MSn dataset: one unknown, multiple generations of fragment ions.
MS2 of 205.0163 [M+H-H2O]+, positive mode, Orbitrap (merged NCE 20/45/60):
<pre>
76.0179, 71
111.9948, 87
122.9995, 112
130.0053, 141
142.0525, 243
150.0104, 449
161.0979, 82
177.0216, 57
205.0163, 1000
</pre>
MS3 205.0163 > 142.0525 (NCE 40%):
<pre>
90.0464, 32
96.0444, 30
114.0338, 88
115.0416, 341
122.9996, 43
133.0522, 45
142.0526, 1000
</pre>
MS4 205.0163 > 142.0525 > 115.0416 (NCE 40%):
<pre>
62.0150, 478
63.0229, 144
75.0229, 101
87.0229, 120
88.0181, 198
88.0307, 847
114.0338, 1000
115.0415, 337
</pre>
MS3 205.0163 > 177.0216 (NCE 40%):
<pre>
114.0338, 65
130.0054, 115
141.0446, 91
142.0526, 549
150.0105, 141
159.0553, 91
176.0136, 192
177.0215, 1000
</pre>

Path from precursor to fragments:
C10H6ClN2O+ -(CClO)-> C9H6N2+ -(CHN)-> C8H5N+
C10H6ClN2O+ -(CO)-> C9H6ClN2+
Question: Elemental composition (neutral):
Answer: C10H7ClN2O2
Question: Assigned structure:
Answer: O=C(O)c1cccn1-c1ncccc1Cl
Question: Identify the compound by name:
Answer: 1-(3-chloropyridin-2-yl)-1H-pyrrole-2-carboxylic acid
